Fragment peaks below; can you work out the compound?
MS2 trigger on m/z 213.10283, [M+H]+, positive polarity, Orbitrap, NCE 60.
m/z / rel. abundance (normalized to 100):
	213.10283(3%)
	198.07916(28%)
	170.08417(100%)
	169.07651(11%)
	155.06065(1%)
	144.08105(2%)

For [M+H]+ the neutral molecule weighs 213.10283 - 1.0073 = 212.0956.
Candidates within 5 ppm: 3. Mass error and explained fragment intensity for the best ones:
C5H14ClFN6 +1.4 ppm, 19%
C10H13FN2O2 -2.6 ppm, 0%
C13H12N2O +2.8 ppm, 100%
Under C13H12N2O, m/z 170.08417 reads as C11H10N2+; under C5H14ClFN6 it has no valid formula.
In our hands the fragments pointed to C13H12N2O: +2.8 ppm, RDBE 9.
Fragment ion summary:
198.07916 C12H10N2O+, loss of a methyl radical (CH3)
170.08417 C11H10N2+, loss of C2H3O
169.07651 C11H9N2+, loss of C2H4O
The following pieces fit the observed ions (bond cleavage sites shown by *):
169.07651 *c1ccc2c(c1)[nH]c1c(*)nccc12
What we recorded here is Harmine, with formula C13H12N2O and SMILES COc1ccc2c(c1)[nH]c1c(C)nccc12.
What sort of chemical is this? Harmala alkaloids
Producing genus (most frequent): Peganum
